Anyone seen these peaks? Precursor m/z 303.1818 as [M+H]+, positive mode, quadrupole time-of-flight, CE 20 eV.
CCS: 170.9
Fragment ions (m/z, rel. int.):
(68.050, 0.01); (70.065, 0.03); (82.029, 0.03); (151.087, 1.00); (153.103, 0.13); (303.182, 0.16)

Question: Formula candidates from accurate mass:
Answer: C8H24ClFN8O (-0.1 ppm), C16H22N4O2 (+0.8 ppm), C15H27ClN2O2 (-5.2 ppm); 17 CHNOPSFCl formulas within 10 ppm
Question: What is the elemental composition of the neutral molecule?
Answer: C16H22N4O2
Question: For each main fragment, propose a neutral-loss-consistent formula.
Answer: 153.103 C8H13N2O+; 151.087 C8H11N2O+
Question: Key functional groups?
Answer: tertiary amine; pyridine; pyrrolidine
Question: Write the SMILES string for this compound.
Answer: CN(C)Cc1cc(OC2CCN(Cc3cocn3)C2)ccn1
